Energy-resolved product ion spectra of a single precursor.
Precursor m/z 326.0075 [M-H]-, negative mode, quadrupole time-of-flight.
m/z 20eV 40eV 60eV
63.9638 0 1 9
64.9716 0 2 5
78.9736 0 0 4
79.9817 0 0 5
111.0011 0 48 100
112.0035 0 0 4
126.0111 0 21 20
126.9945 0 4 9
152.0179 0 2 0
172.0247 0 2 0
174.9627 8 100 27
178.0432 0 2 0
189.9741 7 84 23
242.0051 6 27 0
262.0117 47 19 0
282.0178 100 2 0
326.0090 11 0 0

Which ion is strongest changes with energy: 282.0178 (C10H11ClF2NO2S-) at the low end, 111.0011 (C6H4Cl-) at the high end.
Which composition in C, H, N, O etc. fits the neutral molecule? C11H12ClF2NO4S. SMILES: c1c(C(=O)O)ccc(S(=O)(=O)NCC(F)(F)CC)c1Cl.
